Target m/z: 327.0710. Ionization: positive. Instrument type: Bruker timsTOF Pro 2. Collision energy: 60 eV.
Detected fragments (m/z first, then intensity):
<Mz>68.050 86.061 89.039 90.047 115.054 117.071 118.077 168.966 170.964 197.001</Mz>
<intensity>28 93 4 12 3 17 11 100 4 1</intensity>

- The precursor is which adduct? [M+H]+
- Give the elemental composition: C14H19BrN2O2
- Report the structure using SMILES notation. CC(Cc1cccc(Br)c1)NC(=O)C1CC(O)CN1
